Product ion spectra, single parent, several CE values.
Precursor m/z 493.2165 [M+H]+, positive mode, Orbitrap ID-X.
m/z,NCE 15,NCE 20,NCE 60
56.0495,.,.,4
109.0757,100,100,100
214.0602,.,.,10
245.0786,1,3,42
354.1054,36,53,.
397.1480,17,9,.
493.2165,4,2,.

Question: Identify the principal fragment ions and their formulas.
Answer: 397.1480 C18H20F3N4O3+; 245.0786 C12H12F3O2+; 109.0757 C6H9N2+
Question: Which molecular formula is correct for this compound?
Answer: C23H27F3N6O3
Question: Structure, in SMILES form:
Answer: c1nn2c(c1C(=O)N(C)Cc1cnn(C)c1C)NC(c1ccc(OC)c(OC)c1)CC2C(F)(F)F
